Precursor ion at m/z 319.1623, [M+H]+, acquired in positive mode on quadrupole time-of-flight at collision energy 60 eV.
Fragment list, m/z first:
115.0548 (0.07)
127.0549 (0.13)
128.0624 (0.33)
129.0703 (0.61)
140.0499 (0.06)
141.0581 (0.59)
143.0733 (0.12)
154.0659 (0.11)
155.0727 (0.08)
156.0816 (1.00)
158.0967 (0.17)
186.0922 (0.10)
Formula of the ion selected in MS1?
C18H21F2N2O+
Q: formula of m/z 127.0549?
C7H8FO+
Seeing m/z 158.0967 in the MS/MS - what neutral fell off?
C7H9F2NO
What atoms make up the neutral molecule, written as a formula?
C18H20F2N2O
Translate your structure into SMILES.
Cc1ccc2cc(C(=O)N3CCC(F)(F)C(C)C3)c(C)nc2c1
Record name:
3-(4,4-difluoro-3-methylpiperidine-1-carbonyl)-2,7-dimethylquinoline
